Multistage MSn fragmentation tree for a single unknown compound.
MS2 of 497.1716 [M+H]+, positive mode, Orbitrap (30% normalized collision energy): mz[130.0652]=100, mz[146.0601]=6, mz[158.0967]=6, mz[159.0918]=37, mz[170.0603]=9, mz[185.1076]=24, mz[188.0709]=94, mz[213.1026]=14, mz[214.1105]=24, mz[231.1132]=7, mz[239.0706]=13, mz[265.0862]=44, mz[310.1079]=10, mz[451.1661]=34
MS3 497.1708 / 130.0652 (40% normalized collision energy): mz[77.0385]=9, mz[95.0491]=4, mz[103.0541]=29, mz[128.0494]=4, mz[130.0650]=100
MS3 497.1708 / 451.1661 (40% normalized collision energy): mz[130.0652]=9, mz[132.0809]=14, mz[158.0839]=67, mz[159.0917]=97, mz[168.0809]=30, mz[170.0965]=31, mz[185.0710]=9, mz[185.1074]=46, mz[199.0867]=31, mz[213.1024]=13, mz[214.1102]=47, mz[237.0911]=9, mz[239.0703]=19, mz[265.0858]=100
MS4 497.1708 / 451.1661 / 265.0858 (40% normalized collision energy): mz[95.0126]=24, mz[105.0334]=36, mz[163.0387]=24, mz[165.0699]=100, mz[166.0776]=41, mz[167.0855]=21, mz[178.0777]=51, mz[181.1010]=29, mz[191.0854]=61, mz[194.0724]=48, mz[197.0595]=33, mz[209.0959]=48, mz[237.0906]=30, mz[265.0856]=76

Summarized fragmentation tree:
C29H25N2O6+, minus C20H17NO6 gives C9H8N+
C29H25N2O6+, minus CH2O2 gives C28H23N2O4+, minus C11H10N2O gives C17H13O3+
{"formula": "C29H24N2O6", "class": "Phenylpropanoids and polyketides / Neoflavonoids", "smiles": "CC(Oc1ccc2c(-c3ccccc3)cc(=O)oc2c1)C(=O)NC(Cc1c[nH]c2ccccc12)C(=O)O", "name": "EiM07-19711"}
